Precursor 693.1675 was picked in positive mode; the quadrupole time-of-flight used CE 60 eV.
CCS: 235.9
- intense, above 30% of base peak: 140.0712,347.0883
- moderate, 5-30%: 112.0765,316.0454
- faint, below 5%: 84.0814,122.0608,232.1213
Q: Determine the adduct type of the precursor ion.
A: [2M+H]+
Q: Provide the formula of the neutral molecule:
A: C14H16F2N2O4S
Q: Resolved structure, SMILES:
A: CN1CCC(C(=O)Nc2cccc(S(=O)(=O)C(F)F)c2)CC1=O
